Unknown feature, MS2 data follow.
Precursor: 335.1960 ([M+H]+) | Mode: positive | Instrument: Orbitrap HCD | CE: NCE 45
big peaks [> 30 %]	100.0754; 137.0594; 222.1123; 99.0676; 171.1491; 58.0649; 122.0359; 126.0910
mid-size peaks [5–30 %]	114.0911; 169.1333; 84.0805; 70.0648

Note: [M+H]+ assumed; M = 335.1960 - 1.0073 = 334.1887 Da.
For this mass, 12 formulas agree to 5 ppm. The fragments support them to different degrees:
C13H27ClN6O2 +1.0 ppm, 75%
C12H27N6O3P +1.5 ppm, 91%
C18H26N2O4 -1.6 ppm, 100%
C11H23FN8O3 +3.0 ppm, 100%
C11H26N8O2S -3.6 ppm, 100%
Fragment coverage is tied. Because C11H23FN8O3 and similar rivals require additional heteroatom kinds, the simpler C18H26N2O4 is chosen (-1.6 ppm; RDBE 7).
Fragment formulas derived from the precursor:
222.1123 C12H16NO3+, loss of C6H11NO
171.1491 C9H19N2O+, loss of C9H8O3
137.0594 C8H9O2+, loss of C10H18N2O2
122.0359 C7H6O2+, loss of C11H21N2O2
100.0754 C5H10NO+, loss of C13H17NO3
99.0676 C5H9NO+, loss of C13H18NO3
58.0649 C3H8N+, loss of C15H19NO4
Cleaved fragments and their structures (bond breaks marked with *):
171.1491 *N1CCCN(C2CCOC2)CC1
137.0594 *COc1ccccc1OC
122.0359 *Oc1ccccc1OC
Final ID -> COc1ccccc1OCC(=O)N1CCCN(C2CCOC2)CC1 | C18H26N2O4
